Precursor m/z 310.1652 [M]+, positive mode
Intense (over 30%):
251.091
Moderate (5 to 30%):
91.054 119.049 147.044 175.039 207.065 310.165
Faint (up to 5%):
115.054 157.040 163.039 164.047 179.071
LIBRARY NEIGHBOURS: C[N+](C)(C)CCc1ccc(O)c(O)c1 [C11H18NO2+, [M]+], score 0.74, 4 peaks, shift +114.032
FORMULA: C16H24NO5+
FRAGMENTS: 251.091 C13H15O5+, 147.044 C9H7O2+, 119.049 C8H7O+
DIAGNOSTIC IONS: 147.044 = coumaroyl acylium, 91.054 = benzyl/tropylium
CLASS: Phenylpropanoids and polyketides > Cinnamic acids and derivatives > Hydroxycinnamic acids and derivatives
NP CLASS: Shikimates and Phenylpropanoids / Phenylpropanoids (C6-C3) / Cinnamic acids and derivatives
NAME: sinapine iodide
SMILES: COc1cc(C=CC(=O)OCC[N+](C)(C)C)cc(OC)c1O
REPORTED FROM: Arabidopsis thaliana, Brassica napus, Isatis quadrialata, Brassica rapa, among others
INSTRUMENT: Orbitrap ID-X
COLLISION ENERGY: NCE 20/30/60 merged
